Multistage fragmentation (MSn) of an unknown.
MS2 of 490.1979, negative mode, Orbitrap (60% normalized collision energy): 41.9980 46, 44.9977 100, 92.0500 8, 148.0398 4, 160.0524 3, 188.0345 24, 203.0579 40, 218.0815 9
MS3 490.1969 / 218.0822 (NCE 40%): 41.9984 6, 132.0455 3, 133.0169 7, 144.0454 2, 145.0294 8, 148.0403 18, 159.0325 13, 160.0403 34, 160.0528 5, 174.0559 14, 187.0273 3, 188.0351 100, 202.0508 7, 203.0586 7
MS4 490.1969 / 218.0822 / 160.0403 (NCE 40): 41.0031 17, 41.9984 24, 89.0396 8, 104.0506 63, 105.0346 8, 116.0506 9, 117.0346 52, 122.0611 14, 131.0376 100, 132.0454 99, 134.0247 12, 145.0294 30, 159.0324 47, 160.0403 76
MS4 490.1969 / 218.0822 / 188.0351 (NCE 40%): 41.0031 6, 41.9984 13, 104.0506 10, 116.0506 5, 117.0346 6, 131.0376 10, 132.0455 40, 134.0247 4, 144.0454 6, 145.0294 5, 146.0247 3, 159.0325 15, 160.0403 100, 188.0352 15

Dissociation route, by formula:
C27H28N3O6-, minus C15H16N2O3 gives C12H12NO3-, minus C3H6O gives C9H6NO2-
C27H28N3O6-, minus C15H16N2O3 gives C12H12NO3-, minus C2H6 gives C10H6NO3-
Adduct	[M+HCOO]-
Formula	C26H27N3O4
Smiles	c1(C(NC(=O)NC2CC(=O)N(c3ccc(OC)c(OC)c3)C2)c2ccccc2)ccccc1
